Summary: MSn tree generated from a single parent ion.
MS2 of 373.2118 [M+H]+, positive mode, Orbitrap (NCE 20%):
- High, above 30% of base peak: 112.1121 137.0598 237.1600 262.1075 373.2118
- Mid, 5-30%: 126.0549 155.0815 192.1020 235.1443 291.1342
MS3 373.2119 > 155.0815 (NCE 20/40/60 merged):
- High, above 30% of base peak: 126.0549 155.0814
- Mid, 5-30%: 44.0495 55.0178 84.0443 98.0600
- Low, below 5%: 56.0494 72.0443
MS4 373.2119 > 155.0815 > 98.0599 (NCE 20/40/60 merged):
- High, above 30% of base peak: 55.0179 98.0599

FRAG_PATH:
C21H29N2O4+ -(C14H18O2)-> C7H11N2O2+ -(C2H3NO)-> C5H8NO+
Formula: C21H28N2O4
Smiles: COc1ccc2c(c1)OCCN(C(=O)C1CC(=O)N(C3CCCCC3)C1)C2
